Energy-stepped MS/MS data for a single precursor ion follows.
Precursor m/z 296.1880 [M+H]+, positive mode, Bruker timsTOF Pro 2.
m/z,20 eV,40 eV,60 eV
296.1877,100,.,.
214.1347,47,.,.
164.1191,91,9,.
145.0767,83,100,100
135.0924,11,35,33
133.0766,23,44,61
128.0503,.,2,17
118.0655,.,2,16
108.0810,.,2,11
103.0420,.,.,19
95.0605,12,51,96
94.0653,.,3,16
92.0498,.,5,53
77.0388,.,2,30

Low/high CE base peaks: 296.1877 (C17H22N5+) / 145.0767 (C9H9N2+).
1. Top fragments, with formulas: 214.1347 C13H16N3+, 164.1191 C9H14N3+, 145.0767 C9H9N2+, 135.0924 C8H11N2+, 133.0766 C8H9N2+, 128.0503 C9H6N+, 118.0655 C8H8N+, 108.0810 C7H10N+
2. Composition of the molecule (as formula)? C17H21N5
3. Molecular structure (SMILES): Cn1cc(C2CCCN2Cc2nc3ccccc3n2C)cn1
